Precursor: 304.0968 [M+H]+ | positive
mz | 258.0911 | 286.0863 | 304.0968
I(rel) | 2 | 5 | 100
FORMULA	C19H13NO3
PRECURSOR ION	C19H14NO3+
FRAGMENTS	286.0863 C19H12NO2+
NEUTRAL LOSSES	H2O (water) to 286.0863
SMILES	Cc1ccc2cc(-c3nc4ccccc4cc3C(=O)O)oc2c1
INSTRUMENT	Orbitrap ID-X
COLLISION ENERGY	NCE 20%
